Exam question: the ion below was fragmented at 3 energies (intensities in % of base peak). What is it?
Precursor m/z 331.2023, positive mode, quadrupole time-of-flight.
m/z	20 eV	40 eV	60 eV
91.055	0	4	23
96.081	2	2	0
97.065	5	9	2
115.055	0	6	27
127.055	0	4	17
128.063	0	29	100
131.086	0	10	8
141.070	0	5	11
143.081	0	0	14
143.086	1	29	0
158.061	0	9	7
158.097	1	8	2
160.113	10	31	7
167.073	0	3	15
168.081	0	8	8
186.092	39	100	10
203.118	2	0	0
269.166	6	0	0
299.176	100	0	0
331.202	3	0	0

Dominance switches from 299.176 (C18H23N2O2+) to 128.063 (C10H8+) across the collision energy range.
Adduct	[M+H]+
Fragments	299.176 C18H23N2O2+; 186.092 C12H12NO+; 167.073 C12H9N+; 160.113 C11H14N+; 143.086 C11H11+; 143.081 C6H11N2O2+; 141.070 C11H9+; 131.086 C10H11+
Formula	C19H26N2O3
Smiles	COC1(CNC(=O)N2CCC=C(c3ccccc3)C2)CCOCC1
